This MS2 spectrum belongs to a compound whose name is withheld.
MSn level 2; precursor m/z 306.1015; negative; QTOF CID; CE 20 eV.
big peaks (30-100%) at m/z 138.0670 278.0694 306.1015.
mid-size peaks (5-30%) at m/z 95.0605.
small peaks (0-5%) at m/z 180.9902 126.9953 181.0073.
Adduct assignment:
[M-H]-
Which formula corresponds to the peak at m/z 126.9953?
C6H4ClO-
Deduce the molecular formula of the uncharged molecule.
C15H18ClN3O2
How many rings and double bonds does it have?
8
Suggested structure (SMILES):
n1c(C)cc(C(=O)NCc2ccc(Cl)cc2OCC)n1C
Structure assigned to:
N-[(4-chloro-2-ethoxyphenyl)methyl]-1,3-dimethyl-1H-pyrazole-5-carboxamide
